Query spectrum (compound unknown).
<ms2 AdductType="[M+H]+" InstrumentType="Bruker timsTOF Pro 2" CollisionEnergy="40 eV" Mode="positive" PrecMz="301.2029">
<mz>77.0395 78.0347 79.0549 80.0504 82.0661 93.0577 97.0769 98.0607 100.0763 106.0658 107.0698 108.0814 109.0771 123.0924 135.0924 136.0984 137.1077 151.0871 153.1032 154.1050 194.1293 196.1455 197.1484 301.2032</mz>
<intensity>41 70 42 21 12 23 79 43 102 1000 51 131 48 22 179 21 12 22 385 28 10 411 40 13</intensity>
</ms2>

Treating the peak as [M+H]+ leaves a neutral of 301.2029 - 1.0073 = 300.1956 Da.
Mass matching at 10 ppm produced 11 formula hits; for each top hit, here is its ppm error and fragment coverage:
C14H25FN4O2 -1.8 ppm, 91%
C17H24N4O +2.0 ppm, 89%
C14H28N4OS -9.2 ppm, 89%
Result: C17H24N4O (+2.0 ppm, RDBE 8). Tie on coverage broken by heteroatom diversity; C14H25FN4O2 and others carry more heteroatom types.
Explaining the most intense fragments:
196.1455 C10H18N3O+, loss of C7H7N
153.1032 C8H13N2O+, loss of C9H12N2
135.0924 C8H11N2+, loss of C9H14N2O
109.0771 C6H9N2+, loss of C11H16N2O
108.0814 C7H10N+, loss of C10H15N3O
106.0658 C7H8N+, loss of C10H17N3O
100.0763 C5H10NO+, loss of C12H15N3; methylene-morpholinium
97.0769 C5H9N2+, loss of C12H16N2O
78.0347 C5H4N+, loss of C12H21N3O
Substructures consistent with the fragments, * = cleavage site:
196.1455 *N1CCOC(Cn2nc(C)cc2C)C1
109.0771 *Cn1nc(C)cc1C
108.0814 *C(C)c1cccnc1
106.0658 *C(C)c1cccnc1
The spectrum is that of 2-[(3,5-dimethyl-1H-pyrazol-1-yl)methyl]-4-[1-(pyridin-3-yl)ethyl]morpholine, C17H24N4O, SMILES Cc1cc(C)n(CC2CN(C(C)c3cccnc3)CCO2)n1.
